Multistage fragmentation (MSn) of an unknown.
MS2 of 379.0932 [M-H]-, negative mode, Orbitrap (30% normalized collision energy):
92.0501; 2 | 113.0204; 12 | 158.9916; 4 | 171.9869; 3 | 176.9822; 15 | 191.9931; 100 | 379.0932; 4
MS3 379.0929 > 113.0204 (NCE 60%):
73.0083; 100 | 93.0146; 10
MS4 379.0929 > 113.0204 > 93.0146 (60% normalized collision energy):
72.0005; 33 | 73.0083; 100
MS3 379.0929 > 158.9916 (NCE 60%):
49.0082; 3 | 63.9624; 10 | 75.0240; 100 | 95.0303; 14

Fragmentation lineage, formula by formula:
C18H17F2N2O3S- -(C12H14N2O3S)-> C6H3F2- -(FH)-> C6H2F-
formula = C18H18F2N2O3S
smiles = O=C(Nc1ccccc1)C1CCN(S(=O)(=O)c2cccc(F)c2F)CC1
